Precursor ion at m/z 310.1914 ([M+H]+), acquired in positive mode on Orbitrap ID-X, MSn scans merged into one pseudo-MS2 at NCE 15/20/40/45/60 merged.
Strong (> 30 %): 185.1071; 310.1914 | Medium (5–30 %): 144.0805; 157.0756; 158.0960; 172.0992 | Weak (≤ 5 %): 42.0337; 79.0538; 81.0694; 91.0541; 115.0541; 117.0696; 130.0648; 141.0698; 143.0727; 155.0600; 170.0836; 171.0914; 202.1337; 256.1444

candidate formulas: C19H23N3O (0.0 ppm), C11H25ClFN7 (-0.9 ppm), C9H21F2N9O (+1.3 ppm), C16H24FN3O2 (-3.7 ppm); 6 CHNOPSFCl formulas within 5 ppm
formula: C19H23N3O
fragments: 185.1071 C12H13N2+, 172.0992 C11H12N2+, 144.0805 C10H10N+
smiles: Cn1nccc1-c1ccc(CCNC(=O)C2CC=CCC2)cc1
